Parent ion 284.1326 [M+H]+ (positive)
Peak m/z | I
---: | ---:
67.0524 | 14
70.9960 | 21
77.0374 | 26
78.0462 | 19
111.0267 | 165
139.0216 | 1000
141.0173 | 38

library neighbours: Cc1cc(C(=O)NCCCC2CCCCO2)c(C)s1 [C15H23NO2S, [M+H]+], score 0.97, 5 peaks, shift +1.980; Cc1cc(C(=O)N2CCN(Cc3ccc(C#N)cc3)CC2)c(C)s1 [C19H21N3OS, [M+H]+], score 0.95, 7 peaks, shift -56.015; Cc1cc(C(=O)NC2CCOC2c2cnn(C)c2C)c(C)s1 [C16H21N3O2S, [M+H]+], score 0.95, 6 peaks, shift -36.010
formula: C14H21NO3S
precursor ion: C14H22NO3S+
smiles: CCOC(=O)C(C)(C)N(C)C(=O)c1cc(C)sc1C
instrument: Bruker timsTOF Pro 2
collision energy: 40 eV
ccs: 229.2
